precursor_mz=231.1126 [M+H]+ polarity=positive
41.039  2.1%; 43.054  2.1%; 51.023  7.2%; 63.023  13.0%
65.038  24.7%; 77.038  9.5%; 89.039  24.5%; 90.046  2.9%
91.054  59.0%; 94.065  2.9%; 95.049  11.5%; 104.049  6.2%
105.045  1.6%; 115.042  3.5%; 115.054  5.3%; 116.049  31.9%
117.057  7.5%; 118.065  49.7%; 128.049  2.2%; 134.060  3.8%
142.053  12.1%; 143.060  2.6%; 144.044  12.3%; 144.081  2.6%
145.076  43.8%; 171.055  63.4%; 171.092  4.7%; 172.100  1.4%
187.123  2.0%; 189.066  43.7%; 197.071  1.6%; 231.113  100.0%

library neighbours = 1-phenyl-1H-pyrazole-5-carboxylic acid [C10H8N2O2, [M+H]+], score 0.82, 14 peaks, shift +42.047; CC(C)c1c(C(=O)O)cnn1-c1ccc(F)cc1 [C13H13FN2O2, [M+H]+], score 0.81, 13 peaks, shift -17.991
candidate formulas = C13H14N2O2 (-0.9 ppm), C5H16ClFN6O (-2.1 ppm), C8H15ClN6 (+2.8 ppm), C8H14F4N2O (+4.8 ppm), C8H17F3N2S (-4.9 ppm); 7 CHNOPSFCl formulas within 5 ppm
formula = C13H14N2O2
diagnostic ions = 77.038 = phenyl
smiles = CC(C)c1c(C(=O)O)cnn1-c1ccccc1
name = 5-isopropyl-1-phenyl-1H-pyrazole-4-carboxylic acid
instrument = Orbitrap ID-X, MSn scans merged into one pseudo-MS2
collision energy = stepped or merged NCE 20/40/45/60
